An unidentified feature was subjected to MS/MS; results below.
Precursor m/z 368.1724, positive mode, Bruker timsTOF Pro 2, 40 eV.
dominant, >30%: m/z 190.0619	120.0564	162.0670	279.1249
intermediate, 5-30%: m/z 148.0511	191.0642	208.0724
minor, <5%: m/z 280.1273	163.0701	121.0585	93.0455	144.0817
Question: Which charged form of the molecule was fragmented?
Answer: [M+H]+
Question: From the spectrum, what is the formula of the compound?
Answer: C19H21N5O3
Question: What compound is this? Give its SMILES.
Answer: Cc1cccc(N(CCC(N)=O)C(=O)c2nc(-c3cnn(C)c3)oc2C)c1
